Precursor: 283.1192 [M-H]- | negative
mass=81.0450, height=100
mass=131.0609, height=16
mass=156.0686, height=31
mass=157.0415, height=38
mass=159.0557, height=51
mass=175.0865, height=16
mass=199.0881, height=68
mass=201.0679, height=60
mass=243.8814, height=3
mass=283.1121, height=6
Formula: C15H16N4O2
Smiles: CC(=O)N1CCc2cc(NC(=O)c3cc(C)n[nH]3)ccc21
Instrument: Bruker timsTOF Pro 2
Collision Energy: 40 eV
Ccs: 197.3
